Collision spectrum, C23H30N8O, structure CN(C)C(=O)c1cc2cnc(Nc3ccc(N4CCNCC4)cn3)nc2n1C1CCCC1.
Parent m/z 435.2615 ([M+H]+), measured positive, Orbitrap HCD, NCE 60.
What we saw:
**S (over 30%)** 252.1117 294.1463 [C15H16N7+]
**M (5 to 30%)** 322.1411 [C16H16N7O+] 267.0989 309.1335 [C15H15N7O+] 180.1134 189.1138 [C10H13N4+]
**W (up to 5%)** 251.1043 [C13H11N6+] 83.0606 [C4H7N2+]
